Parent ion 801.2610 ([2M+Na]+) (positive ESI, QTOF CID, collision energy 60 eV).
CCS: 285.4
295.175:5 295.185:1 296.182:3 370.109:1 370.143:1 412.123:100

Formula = C20H18F3N3O2
Precursor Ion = C40H36F6N6NaO4+
